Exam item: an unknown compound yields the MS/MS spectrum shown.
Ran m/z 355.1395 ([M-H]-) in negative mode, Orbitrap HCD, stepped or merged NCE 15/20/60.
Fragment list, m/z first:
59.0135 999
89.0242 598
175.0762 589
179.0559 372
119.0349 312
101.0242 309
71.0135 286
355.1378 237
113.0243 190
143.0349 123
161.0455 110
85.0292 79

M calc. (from [M-H]-): 355.1395 + 1.0073 = 356.1468 Da
The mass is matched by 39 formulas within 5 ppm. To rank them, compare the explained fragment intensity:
C17H24O8 -1.0 ppm, 100%
C10H21FN6O7 +3.4 ppm, 100%
C11H17FN10O3 -0.4 ppm, 89%
Fragment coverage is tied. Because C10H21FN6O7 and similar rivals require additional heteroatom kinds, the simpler C17H24O8 is chosen (-1.0 ppm; RDBE 6).
Peak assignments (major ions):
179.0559 C6H11O6-, loss of C11H12O2
175.0762 C11H11O2-, loss of a hexose (C6H12O6)
119.0349 C4H7O4-, loss of C13H16O4
89.0242 C3H5O3-, loss of C14H18O5
59.0135 C2H3O2-, loss of C15H20O6; acetate or sugar cross-ring ion
What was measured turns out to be O=C(O)CC(CCc1ccccc1)OC1OC(CO)C(O)C(O)C1O, i.e. C17H24O8.
